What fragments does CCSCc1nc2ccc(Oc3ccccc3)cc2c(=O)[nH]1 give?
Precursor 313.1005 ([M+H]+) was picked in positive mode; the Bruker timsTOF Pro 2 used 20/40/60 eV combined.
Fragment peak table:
(77.0393, 11) (C6H5+)
(115.0549, 9)
(139.0547, 11)
(140.0508, 17)
(141.0703, 9)
(166.0656, 35)
(169.0651, 2)
(175.0505, 3) (C9H7N2O2+)
(180.0812, 3)
(182.0603, 2)
(194.0610, 6)
(196.0762, 10)
(197.0733, 2)
(221.0717, 40) (C14H9N2O+)
(222.0576, 43)
(224.0715, 30)
(251.0821, 100) (C15H11N2O2+)
(313.1014, 96) (C17H17N2O2S+)
CCS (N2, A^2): 178.2
